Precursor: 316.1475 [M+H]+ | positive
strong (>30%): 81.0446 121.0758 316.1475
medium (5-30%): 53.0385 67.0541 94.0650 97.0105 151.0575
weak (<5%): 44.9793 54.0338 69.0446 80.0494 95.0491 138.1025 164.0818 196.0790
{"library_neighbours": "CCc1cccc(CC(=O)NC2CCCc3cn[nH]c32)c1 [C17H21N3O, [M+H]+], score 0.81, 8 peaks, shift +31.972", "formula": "C17H21N3OS", "smiles": "O=C(NC1CCn2nccc2C1)C1(c2cccs2)CCCC1", "instrument": "Orbitrap ID-X, MSn scans merged into one pseudo-MS2", "collision_energy": "stepped or merged NCE 20/30/40/60"}
